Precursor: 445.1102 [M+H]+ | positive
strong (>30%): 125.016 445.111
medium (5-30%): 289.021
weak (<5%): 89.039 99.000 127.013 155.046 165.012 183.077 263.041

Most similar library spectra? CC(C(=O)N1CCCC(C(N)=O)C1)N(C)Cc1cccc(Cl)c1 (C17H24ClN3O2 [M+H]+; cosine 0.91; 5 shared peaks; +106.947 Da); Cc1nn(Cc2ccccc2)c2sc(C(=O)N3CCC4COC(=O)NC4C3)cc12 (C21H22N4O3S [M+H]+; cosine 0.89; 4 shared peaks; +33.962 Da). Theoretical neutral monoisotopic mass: 444.1023. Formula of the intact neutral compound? C21H21ClN4O3S. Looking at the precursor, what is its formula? C21H22ClN4O3S+. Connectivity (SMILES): Cc1nn(Cc2ccc(Cl)cc2)c2sc(C(=O)N3CCC4(CC3)COC(=O)N4)cc12. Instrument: Bruker timsTOF Pro 2. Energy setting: 20/40/60 eV combined. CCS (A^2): 216.1.
